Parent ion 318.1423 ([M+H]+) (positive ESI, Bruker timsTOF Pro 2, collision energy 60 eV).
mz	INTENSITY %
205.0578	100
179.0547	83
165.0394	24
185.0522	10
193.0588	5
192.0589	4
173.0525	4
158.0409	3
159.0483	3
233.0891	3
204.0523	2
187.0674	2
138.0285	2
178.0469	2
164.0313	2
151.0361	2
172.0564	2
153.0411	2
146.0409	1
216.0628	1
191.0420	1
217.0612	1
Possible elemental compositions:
C14H18F3N3O2 (-0.3 ppm), C9H24FN5O2S2 (-1.6 ppm), C17H17F2N3O (+3.3 ppm), C7H15F4N9O (+4.6 ppm), C8H21ClFN7O3 (-8.9 ppm); 37 CHNOPSFCl formulas within 10 ppm
Based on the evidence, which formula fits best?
C17H17F2N3O
Write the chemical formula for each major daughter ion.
205.0578 C11H7F2N2+; 193.0588 C10H7F2N2+; 165.0394 C9H5F2N+; 159.0483 C10H6FN+
Functional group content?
amide, benzene ring, pyridine, pyrrolidine, aryl fluoride
Structure, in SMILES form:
O=C(NC1CC1)C1CCCN1c1ccnc2c(F)cc(F)cc12
